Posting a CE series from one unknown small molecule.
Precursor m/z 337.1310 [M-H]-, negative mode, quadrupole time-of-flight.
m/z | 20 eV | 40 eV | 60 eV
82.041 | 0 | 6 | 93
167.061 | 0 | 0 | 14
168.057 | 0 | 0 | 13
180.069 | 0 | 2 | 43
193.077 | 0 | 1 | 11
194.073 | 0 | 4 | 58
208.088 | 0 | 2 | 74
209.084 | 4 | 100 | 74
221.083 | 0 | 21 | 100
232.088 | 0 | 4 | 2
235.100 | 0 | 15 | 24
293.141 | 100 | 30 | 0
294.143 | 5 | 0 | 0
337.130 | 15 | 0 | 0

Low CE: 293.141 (C17H17N4O-) most intense. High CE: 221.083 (C13H9N4-) most intense.
FRAGMENTS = 293.141 C17H17N4O-; 235.100 C14H11N4-; 221.083 C13H9N4-; 209.084 C12H9N4-; 208.088 C13H10N3-; 194.073 C12H8N3-
FORMULA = C18H18N4O3
SMILES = COC1(C(=O)O)CCN(c2cc(-c3ccccc3)nc3ccnn23)C1
